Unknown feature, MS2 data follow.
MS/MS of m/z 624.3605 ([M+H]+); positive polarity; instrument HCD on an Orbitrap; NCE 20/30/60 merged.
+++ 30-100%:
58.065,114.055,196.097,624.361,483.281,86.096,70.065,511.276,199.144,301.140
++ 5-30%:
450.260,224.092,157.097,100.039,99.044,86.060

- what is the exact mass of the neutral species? 623.3530
- Fragment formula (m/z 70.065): C4H8N+
- Key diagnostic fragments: 86.096 = leucine/isoleucine immonium, 70.065 = pyrrolinium (proline/pyrrolidine immonium)
- Deduce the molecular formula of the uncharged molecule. C30H49N5O9
- Predicted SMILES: CCC(C)C1NC(=O)C2CCCN2C(=O)C(CC(C)C(=O)O)OC(=O)CCNC(=O)C(C)N(C)C(=O)C(C(C)C)N(C)C1=O
- Assigned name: Destruxin D
